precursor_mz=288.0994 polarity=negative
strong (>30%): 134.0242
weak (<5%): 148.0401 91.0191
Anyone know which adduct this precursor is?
[M-H]-
Possible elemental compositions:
C14H15N3O4 (+1.5 ppm), C17H14F3N (-4.0 ppm), C9H16ClN7O2 (+4.4 ppm), C8H17F2N3O6 (-6.5 ppm), C8H20ClN3O6 (+9.0 ppm); 33 CHNOPSFCl formulas within 10 ppm
Give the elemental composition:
C14H15N3O4
Which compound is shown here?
methyl 2-{3-[2-(1H-pyrazol-1-yl)acetamido]phenoxy}acetate
Best-matching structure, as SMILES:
COC(=O)COc1cccc(NC(=O)Cn2cccn2)c1
Instrument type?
Bruker timsTOF Pro 2
Collision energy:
40 eV
Collision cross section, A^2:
170.1
